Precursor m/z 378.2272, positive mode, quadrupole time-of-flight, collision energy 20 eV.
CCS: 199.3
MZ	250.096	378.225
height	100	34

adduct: [M+Na]+
candidate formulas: C12H31ClFN9 (+1.4 ppm), C20H29N5O (+2.2 ppm), C15H35FN3O3P (-5.7 ppm), C13H34N5O4P (+8.8 ppm); 18 CHNOPSFCl formulas within 10 ppm
formula: C20H29N5O
groups: tertiary amine, urea, benzene ring, piperidine, pyrazole
smiles: Cc1cn(C(C)c2ccccc2)nc1NC(=O)NCC1CCN(C)CC1
